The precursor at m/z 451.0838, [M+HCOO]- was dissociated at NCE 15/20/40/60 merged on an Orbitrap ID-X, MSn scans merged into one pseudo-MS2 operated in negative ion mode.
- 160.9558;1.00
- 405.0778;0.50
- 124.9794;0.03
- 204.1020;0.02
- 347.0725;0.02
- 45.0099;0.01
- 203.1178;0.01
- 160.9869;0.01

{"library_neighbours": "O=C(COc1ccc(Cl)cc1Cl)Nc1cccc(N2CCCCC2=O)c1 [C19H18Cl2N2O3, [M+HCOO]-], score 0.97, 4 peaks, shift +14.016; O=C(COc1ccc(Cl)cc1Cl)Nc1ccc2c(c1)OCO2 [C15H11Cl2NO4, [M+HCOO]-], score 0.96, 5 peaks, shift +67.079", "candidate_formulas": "C20H20Cl2N2O3 (+1.2 ppm), C11H18N8O5S2 (+3.5 ppm), C13H21F2O10P (+3.8 ppm), C15H19F5O5S (-4.3 ppm); 118 CHNOPSFCl formulas within 5 ppm", "formula": "C20H20Cl2N2O3", "neutral_losses": "CH2O2 (formic acid from the adduct) to 405.0778", "groups": "amide; benzene ring; piperidine; aryl chloride", "smiles": "O=C(COc1ccc(Cl)cc1Cl)Nc1ccc(C(=O)N2CCCCC2)cc1"}
